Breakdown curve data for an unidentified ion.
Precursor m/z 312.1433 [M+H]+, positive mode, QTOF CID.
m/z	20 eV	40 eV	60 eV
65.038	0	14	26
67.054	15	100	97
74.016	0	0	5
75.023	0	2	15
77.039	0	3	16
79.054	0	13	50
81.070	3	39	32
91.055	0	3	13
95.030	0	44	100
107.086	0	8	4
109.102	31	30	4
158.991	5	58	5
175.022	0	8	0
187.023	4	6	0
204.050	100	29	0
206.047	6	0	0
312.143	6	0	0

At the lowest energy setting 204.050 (C8H11FNO2S+) is the base peak; at the highest, 95.030 (C6H4F+) is.
{"fragments": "204.050 C8H11FNO2S+; 158.991 C6H4FO2S+; 109.102 C8H13+; 95.030 C6H4F+; 91.055 C7H7+; 81.070 C6H9+; 79.054 C6H7+; 77.039 C6H5+", "formula": "C16H22FNO2S", "smiles": "O=S(=O)(CCNC1(C2CCC2)CCC1)c1ccc(F)cc1"}
